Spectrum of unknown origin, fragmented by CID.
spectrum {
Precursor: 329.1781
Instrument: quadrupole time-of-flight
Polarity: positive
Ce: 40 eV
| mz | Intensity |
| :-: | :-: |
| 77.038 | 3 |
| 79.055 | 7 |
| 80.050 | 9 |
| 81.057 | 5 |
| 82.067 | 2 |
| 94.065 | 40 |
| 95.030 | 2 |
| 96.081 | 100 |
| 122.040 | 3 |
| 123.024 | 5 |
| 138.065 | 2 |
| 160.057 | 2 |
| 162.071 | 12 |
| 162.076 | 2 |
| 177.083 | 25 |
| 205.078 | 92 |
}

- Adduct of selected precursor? [M+H]+
- Monoisotopic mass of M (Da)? 328.1699
- What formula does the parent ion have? C18H22FN4O+
- Peak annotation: 205.078 C11H10FN2O+, 96.081 C6H10N+, 94.065 C6H8N+
- What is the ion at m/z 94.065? C6H8N+
- What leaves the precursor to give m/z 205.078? C7H12N2
- Which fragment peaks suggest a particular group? 77.038 = phenyl
- Provide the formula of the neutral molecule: C18H21FN4O
- double_bond_equivalents: 10
- What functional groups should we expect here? secondary amine; tertiary amine; benzene ring; piperidine; pyrrolidine; aryl fluoride
- What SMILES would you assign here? CC1(c2nnc(-c3cccc(F)c3)o2)CN(CC23CNCC2C3)C1
